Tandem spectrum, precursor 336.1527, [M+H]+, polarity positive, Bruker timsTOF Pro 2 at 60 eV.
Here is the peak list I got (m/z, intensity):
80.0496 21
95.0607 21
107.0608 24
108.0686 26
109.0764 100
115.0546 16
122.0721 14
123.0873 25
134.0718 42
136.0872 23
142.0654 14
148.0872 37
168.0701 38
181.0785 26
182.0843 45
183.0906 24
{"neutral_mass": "335.1445", "precursor_ion": "C17H20F2N3O2+", "fragments": "136.0872 C7H10N3+; 134.0718 C7H8N3+; 109.0764 C6H9N2+; 108.0686 C6H8N2+; 107.0608 C6H7N2+", "formula": "C17H19F2N3O2", "rdbe": "9", "groups": "aniline nitrogen; benzene ring; morpholine", "smiles": "Cc1cnc(C)c(N2CCOC(c3cccc(OC(F)F)c3)C2)n1", "name": "2-[3-(difluoromethoxy)phenyl]-4-(3,6-dimethylpyrazin-2-yl)morpholine"}
